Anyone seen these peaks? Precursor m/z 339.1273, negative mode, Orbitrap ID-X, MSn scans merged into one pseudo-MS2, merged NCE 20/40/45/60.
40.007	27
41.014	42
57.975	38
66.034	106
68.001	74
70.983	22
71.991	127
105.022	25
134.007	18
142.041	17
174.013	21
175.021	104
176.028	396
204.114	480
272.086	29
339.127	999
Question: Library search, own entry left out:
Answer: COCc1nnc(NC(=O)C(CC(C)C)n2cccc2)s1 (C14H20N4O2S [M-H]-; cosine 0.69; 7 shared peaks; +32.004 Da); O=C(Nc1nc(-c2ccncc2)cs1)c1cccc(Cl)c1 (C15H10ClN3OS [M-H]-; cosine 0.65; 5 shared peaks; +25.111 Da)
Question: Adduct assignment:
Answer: [M-H]-
Question: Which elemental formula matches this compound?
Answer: C18H20N4OS
Question: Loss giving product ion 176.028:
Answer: C10H13NO
Question: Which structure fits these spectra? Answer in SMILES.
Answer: CC(C)CC(C(=O)Nc1nc(-c2cccnc2)cs1)n1cccc1
